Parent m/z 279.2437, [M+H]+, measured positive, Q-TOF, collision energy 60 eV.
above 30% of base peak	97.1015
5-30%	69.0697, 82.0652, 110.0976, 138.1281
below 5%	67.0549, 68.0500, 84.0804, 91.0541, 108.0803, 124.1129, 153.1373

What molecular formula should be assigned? C17H30N2O. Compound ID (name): 1-(1-ethylcyclopentanecarbonyl)-4-(pyrrolidin-3-yl)piperidine. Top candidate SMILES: CCC1(C(=O)N2CCC(C3CCNC3)CC2)CCCC1.
